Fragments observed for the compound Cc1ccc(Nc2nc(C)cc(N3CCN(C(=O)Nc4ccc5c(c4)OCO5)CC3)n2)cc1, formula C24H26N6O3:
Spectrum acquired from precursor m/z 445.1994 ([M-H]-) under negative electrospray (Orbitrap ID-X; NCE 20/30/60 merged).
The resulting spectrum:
<peaks>
81.0456  20;
131.0612  235;
213.1144  428;
225.1146  47;
282.1722  999;
308.1519  22;
445.2005  105
</peaks>
